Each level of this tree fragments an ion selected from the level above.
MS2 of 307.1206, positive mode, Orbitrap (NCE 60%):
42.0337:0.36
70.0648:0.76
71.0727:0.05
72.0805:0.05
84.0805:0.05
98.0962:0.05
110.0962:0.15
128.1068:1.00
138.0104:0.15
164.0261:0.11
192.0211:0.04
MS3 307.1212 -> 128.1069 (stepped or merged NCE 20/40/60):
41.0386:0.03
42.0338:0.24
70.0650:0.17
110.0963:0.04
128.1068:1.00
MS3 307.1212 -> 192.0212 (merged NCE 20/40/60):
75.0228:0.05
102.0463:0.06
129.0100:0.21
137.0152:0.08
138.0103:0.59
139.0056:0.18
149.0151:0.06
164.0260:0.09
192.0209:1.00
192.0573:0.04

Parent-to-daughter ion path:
C16H20ClN2O2+ -(C9H6ClNO)-> C7H14NO+
C16H20ClN2O2+ -(C6H13NO)-> C10H7ClNO+
Precursor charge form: [M+H]+. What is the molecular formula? C16H19ClN2O2. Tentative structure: CC1CN(Cc2cc(-c3ccc(Cl)cc3)no2)C(C)CO1.
